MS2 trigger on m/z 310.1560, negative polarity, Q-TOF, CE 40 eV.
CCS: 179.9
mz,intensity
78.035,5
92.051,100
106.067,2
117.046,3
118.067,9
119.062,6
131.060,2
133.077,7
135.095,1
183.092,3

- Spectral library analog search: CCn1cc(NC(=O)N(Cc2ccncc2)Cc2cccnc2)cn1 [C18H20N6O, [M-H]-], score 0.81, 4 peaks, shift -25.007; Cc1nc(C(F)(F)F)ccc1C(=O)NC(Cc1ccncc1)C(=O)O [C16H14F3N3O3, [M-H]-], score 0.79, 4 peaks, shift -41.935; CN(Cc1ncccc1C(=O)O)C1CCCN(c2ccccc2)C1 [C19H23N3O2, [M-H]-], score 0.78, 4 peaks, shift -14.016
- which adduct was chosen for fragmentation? [M-H]-
- Formula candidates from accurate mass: C18H21N3O2 (-0.3 ppm), C10H25N5O4S (+1.8 ppm), C12H27Cl2N5 (-3.5 ppm), C11H26FN5S2 (+6.1 ppm); 26 CHNOPSFCl formulas within 10 ppm
- Write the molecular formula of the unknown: C18H21N3O2
- Fragment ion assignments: 133.077 C8H9N2-; 119.062 C7H7N2-; 118.067 C8H8N-; 92.051 C6H6N-; 78.035 C5H4N-
- Which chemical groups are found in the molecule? carboxylic acid, tertiary amine, aniline nitrogen, benzene ring, pyridine, piperazine
- Give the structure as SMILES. CC1CN(Cc2ncccc2C(=O)O)CCN1c1ccccc1
